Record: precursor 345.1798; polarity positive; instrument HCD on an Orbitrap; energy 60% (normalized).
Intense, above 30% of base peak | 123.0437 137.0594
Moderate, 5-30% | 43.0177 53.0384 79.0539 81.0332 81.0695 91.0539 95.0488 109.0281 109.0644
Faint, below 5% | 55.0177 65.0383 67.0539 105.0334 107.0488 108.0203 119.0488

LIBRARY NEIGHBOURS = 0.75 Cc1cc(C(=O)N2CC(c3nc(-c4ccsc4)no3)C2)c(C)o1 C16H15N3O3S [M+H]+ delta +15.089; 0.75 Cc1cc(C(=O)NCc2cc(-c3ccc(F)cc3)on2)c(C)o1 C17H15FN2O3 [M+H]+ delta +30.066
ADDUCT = [M+H]+
FORMULA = C19H24N2O4
FRAGMENTS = 137.0594 C8H9O2+; 123.0437 C7H7O2+; 91.0539 C7H7+; 81.0695 C6H9+; 81.0332 C5H5O+
RDBE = 9
GROUPS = amide; piperazine; furan
SMILES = CCCc1occc1C(=O)N1CCN(C(=O)c2cc(C)oc2C)CC1
